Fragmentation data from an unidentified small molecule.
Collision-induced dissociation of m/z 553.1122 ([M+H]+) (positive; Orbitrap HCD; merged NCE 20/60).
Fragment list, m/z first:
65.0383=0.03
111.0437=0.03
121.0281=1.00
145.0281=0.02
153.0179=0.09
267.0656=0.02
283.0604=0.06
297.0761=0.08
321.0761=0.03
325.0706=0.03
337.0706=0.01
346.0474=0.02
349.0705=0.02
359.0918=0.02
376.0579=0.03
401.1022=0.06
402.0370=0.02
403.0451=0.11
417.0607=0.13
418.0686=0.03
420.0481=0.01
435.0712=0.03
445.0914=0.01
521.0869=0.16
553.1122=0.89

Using [M+H]+, the arithmetic 553.1122 - 1.0073 gives 552.1049 Da for M.
The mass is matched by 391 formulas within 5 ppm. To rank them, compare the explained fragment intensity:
C26H21ClN4O8 +0.2 ppm, 100%
C27H24F4O4S2 -0.5 ppm, 100%
C23H15F3N10O2S -0.5 ppm, 100%
C25H21N4O9P +0.6 ppm, 100%
C31H20O10 -1.3 ppm, 100%
Tie-break: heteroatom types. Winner C31H20O10 (-1.3 ppm, RDBE 22); runner-up C26H21ClN4O8 needs more element kinds.
MS2 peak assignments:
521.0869 C30H17O9+, loss of methanol (CH4O)
418.0686 C23H14O8+, loss of C8H7O2
417.0607 C23H13O8+, loss of C8H8O2
401.1022 C24H17O6+, loss of C7H4O4
283.0604 C16H11O5+, loss of C15H10O5
153.0179 C7H5O4+, loss of C24H16O6; flavonoid A-ring RDA ion (1,3A+)
65.0383 C5H5+, loss of C26H16O10
Assign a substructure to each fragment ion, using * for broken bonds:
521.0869 *c1ccc(-c2cc(=O)c3c(O)cc(O)cc3o2)cc1-c1c(O)cc(O)c2c(=O)cc(-c3ccc(O)cc3)oc12
283.0604 *c1cc(-c2cc(=O)c3c(O)cc(O)cc3o2)ccc1OC
State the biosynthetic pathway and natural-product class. Shikimates and Phenylpropanoids / Flavonoids
Source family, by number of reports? Ginkgoaceae
Compound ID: Bilobetin; molecular formula C31H20O10; SMILES COc1ccc(-c2cc(=O)c3c(O)cc(O)cc3o2)cc1-c1c(O)cc(O)c2c(=O)cc(-c3ccc(O)cc3)oc12
